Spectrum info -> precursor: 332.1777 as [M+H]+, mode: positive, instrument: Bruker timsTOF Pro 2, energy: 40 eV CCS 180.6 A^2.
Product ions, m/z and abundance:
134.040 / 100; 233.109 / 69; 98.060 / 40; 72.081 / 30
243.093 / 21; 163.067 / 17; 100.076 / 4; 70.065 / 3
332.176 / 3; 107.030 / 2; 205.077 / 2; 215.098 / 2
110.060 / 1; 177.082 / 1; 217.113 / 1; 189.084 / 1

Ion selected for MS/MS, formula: C18H23FN3O2+
For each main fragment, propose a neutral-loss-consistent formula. 243.093 C14H12FN2O+, 233.109 C13H14FN2O+, 163.067 C9H8FN2+, 134.040 C8H5FN+, 100.076 C5H10NO+, 98.060 C5H8NO+, 72.081 C4H10N+, 70.065 C4H8N+
Interpret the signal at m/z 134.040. C8H5FN+
Do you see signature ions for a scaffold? 70.065 = pyrrolinium (proline/pyrrolidine immonium)
What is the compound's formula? C18H22FN3O2
Sum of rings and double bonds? 9
Candidate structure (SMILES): N#Cc1ccc(F)c(CN2CCCC(O)(C(=O)N3CCCC3)C2)c1
